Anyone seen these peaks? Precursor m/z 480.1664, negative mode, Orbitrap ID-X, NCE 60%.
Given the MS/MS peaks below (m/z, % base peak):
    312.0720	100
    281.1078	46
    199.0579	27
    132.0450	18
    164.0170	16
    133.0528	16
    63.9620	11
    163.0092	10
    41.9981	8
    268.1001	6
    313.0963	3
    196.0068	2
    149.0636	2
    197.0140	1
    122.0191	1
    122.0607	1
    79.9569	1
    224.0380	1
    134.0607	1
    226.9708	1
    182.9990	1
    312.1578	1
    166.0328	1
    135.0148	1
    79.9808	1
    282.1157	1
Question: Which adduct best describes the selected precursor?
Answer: [M-H]-
Question: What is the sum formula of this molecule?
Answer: C27H31NO3S2
Question: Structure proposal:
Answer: CCCCCCS(=O)(=O)NC(=O)c1ccc(CSCc2ccc(-c3ccccc3)cc2)cc1
